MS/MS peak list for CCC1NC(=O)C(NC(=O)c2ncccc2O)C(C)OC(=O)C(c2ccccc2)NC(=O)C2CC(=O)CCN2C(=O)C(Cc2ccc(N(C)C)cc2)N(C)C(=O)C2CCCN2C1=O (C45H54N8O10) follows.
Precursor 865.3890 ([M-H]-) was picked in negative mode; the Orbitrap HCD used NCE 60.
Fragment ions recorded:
81.034 53
94.030 371
137.036 48
177.067 999
